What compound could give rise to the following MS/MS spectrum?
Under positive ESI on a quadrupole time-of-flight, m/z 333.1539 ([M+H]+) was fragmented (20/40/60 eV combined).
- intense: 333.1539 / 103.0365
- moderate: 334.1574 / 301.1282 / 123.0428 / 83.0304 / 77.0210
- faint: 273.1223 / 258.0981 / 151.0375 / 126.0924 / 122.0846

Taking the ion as [M+H]+, the neutral mass is 333.1539 - 1.0073 = 332.1466 Da.
Formula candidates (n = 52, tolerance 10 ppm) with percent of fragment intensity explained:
C11H20F4N4O3 -1.6 ppm, 77%
C14H19F3N4O2 +1.8 ppm, 81%
C17H18F2N4O +5.3 ppm, 77%
On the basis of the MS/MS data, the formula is C14H19F3N4O2 (+1.8 ppm; 6 rings and double bonds).
Subformula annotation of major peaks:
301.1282 C13H16F3N4O+, loss of methanol (CH4O)
151.0375 C6H6F3O+, loss of C8H14N4O
126.0924 C7H12NO+, loss of C7H8F3N3O
123.0428 C5H6F3+, loss of C9H14N4O2
103.0365 C5H5F2+, loss of C9H15FN4O2
77.0210 C3H3F2+, loss of C11H17FN4O2
Cleaved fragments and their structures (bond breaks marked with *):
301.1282 *C1CN(C(=O)C2(C(F)(F)F)CCC2)CC1c1cn(C)nn1
151.0375 *C(=O)C1(C(F)(F)F)CCC1
123.0428 *C1(C(F)(F)F)CCC1
Top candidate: 4-[(3S,4S)-4-methoxy-1-[1-(trifluoromethyl)cyclobutanecarbonyl]pyrrolidin-3-yl]-1-methyl-1H-1,2,3-triazole, C14H19F3N4O2, SMILES COC1CN(C(=O)C2(C(F)(F)F)CCC2)CC1c1cn(C)nn1
